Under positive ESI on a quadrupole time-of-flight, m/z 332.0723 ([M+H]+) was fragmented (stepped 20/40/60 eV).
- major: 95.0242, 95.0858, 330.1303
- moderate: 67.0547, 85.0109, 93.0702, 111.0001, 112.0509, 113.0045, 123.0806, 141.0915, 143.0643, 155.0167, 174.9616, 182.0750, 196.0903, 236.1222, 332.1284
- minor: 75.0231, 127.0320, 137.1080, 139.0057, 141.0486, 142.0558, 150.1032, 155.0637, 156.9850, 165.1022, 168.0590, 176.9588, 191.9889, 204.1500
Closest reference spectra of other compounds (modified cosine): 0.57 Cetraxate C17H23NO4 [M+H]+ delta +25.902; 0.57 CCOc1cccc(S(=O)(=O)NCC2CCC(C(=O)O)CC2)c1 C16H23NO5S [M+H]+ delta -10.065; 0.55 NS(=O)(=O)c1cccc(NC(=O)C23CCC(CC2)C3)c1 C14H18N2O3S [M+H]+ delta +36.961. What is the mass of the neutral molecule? 331.0645. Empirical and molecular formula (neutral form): C14H18ClNO4S. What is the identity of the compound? 4-[(4-chlorobenzenesulfonamido)methyl]cyclohexane-1-carboxylic acid. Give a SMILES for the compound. O=C(O)C1CCC(CNS(=O)(=O)c2ccc(Cl)cc2)CC1.
